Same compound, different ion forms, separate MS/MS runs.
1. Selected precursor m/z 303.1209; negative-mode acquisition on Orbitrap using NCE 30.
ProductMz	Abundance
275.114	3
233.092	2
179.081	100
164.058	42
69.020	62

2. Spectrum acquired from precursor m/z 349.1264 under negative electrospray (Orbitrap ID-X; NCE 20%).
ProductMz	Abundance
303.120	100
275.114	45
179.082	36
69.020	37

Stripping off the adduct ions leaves 304.1282 from 303.1209 as [M-H]-, 304.1282 from 349.1264 as [M+HCOO]-.
1. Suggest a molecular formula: C13H16N6O3
2. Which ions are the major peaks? from the [M-H]- precursor, 69.020 CHN4-
3. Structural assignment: COc1ccc(NC(C)=O)cc1NC(=O)CCn1cnnn1
